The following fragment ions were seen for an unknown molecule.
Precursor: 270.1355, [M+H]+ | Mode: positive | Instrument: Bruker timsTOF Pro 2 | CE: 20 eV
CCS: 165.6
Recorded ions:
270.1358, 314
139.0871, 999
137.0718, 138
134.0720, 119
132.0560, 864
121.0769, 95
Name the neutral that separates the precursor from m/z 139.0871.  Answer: C7H5N3
Based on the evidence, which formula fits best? C14H15N5O
Rings/DBs: 10
Which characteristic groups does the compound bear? aniline nitrogen; nitrile; pyridine; pyrazole
What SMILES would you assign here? N#Cc1ccncc1NCC1CCOC1c1cn[nH]c1
